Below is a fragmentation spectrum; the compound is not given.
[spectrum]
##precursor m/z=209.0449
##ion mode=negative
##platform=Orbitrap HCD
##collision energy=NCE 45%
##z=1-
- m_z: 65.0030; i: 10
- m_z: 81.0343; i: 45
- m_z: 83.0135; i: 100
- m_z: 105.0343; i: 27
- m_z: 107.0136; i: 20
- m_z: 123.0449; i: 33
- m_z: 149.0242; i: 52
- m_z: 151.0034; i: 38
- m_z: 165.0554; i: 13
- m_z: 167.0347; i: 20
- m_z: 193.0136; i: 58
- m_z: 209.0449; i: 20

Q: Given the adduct [M-H]-, what is the neutral mass? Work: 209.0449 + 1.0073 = 210.0522 Da.
We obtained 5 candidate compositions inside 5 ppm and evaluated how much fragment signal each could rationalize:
C5H11ClN4O3 +1.0 ppm, 35%
C8H12F2O2S -2.1 ppm, 89%
C10H10O5 -3.1 ppm, 100%
C6H6F4N4 -3.2 ppm, 14%
C11H11FOS +3.4 ppm, 20%
Fragment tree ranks C10H10O5 first (-3.1 ppm, RDBE 6).
Fragment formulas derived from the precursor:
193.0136 C9H5O5-, loss of CH4
167.0347 C8H7O4-, loss of C2H2O
151.0034 C7H3O4-, loss of C3H6O
149.0242 C8H5O3-, loss of C2H4O2
123.0449 C7H7O2-, loss of C3H2O3
105.0343 C7H5O-, loss of C3H4O4
81.0343 C5H5O-, loss of C5H4O4
It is 2,4-Diacetylphloroglucinol, C10H10O5; SMILES string CC(=O)c1c(O)cc(O)c(C(C)=O)c1O.
Assign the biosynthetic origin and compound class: Polyketides; Phloroglucinols
Which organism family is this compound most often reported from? Pseudomonadaceae
